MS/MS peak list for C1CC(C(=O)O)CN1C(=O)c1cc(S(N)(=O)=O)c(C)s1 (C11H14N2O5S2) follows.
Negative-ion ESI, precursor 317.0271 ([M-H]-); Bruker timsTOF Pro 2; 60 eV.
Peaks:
61.970 6 NOS-
63.962 4 O2S-
77.966 8 NO2S-
78.974 5 HNO2S-
79.981 100 H2NO2S-
96.004 4 C5H4S-
97.011 2 C5H5S-
112.022 5 C5H6NS-
175.985 16 C5H6NO2S2-
CCS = 163.9
